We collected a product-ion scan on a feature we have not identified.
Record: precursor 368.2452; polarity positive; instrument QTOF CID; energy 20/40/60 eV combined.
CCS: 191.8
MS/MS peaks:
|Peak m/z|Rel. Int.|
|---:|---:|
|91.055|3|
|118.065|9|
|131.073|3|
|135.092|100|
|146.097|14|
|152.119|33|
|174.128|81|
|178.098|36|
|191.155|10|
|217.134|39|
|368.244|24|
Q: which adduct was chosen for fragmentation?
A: [M+H]+
Q: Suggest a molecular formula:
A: C21H29N5O
Q: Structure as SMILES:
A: O=C(NCc1cn2c(n1)CCCC2)NCc1ccccc1N1CCCCC1
Q: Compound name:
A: 3-({5H,6H,7H,8H-imidazo[1,2-a]pyridin-2-yl}methyl)-1-{[2-(piperidin-1-yl)phenyl]methyl}urea
